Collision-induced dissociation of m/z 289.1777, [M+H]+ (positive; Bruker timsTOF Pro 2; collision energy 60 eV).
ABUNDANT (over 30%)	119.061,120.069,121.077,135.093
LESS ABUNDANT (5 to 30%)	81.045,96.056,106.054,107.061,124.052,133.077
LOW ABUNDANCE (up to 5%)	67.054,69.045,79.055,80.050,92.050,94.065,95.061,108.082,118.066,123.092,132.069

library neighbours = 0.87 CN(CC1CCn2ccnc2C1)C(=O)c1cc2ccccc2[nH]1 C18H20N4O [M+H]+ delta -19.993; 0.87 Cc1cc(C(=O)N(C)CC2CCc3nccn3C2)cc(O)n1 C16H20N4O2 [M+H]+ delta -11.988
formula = C14H20N6O
rdbe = 8
groups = urea, imidazole, pyrazole
smiles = CN(CC1CCn2ccnc2C1)C(=O)Nc1ccn(C)n1
name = 3-({5H,6H,7H,8H-imidazo[1,2-a]pyridin-7-yl}methyl)-3-methyl-1-(1-methyl-1H-pyrazol-3-yl)urea
